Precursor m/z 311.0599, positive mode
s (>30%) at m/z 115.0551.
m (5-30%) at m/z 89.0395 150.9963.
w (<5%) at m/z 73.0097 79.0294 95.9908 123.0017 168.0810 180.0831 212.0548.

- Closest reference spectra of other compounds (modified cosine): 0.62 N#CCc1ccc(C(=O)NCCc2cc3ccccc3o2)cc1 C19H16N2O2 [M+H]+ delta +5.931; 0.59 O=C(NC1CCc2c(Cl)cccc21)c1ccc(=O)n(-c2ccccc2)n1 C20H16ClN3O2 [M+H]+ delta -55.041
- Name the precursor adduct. [M+H]+
- Candidate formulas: C15H10N4O2S (+0.6 ppm), C11H16ClFN2O3S (-9.0 ppm), C11H6N10S (+9.2 ppm); 82 CHNOPSFCl formulas within 10 ppm
- What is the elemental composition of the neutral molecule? C15H10N4O2S
- Which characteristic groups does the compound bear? ester, benzene ring, thiophene, alkyne
- 2D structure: c1(C(=O)OCC#Cc2ccccc2)sccc1-n1cnnn1
- Which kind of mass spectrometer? Bruker timsTOF Pro 2
- CE: 20/40/60 eV combined
- CCS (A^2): 242.9
